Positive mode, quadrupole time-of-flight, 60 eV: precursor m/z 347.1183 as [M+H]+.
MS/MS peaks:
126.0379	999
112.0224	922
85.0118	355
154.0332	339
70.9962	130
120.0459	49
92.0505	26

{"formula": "C16H18N4O3S", "smiles": "Cc1nc(CCC(=O)Nc2ccc(C(=O)NCC(N)=O)cc2)cs1"}
